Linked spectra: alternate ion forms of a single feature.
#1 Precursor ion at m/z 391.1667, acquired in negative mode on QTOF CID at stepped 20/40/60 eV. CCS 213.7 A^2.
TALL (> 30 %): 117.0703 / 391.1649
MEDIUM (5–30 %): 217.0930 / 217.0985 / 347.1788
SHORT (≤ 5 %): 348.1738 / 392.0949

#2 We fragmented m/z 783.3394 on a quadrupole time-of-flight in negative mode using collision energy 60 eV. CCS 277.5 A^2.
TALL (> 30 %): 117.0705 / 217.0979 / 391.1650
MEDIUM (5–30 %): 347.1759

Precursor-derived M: 392.1740 from 391.1667 as [M-H]-, 392.1733 from 783.3394 as [2M-H]-.
{"formula": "C23H24N2O4", "fragments": "from the [M-H]- precursor, 347.1788 C22H23N2O2-; 217.0985 C12H13N2O2-; 217.0930 C16H11N-; 117.0703 C9H9-", "smiles": "N1(C(=O)c2ccc3c(c2)CCN3C(=O)CC)CC(C(=O)O)C(c2ccccc2)C1", "name": "(3S,4R)-4-phenyl-1-(1-propanoyl-2,3-dihydro-1H-indole-5-carbonyl)pyrrolidine-3-carboxylic acid"}
